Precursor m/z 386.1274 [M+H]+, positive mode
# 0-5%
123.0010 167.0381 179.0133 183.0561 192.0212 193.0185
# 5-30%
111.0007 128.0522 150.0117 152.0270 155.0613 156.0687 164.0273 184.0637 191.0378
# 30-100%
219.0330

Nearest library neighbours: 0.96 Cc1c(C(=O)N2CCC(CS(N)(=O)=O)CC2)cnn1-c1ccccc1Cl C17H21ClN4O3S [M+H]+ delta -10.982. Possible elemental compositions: C11H22ClFN7O3P (+1.8 ppm), C20H20ClN3O3 (+2.1 ppm), C17H19F3N3O2P (+8.9 ppm); 121 CHNOPSFCl formulas within 10 ppm. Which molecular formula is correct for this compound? C20H20ClN3O3. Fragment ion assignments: 219.0330 C11H8ClN2O+; 156.0687 C10H8N2+; 155.0613 C10H7N2+. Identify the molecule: 4-[1-(2-chlorophenyl)-5-methyl-1H-pyrazole-4-carbonyl]-3-(5-methylfuran-2-yl)morpholine. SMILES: Cc1ccc(C2COCCN2C(=O)c2cnn(-c3ccccc3Cl)c2C)o1. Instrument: Bruker timsTOF Pro 2. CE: 60 eV. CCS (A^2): 190.9.
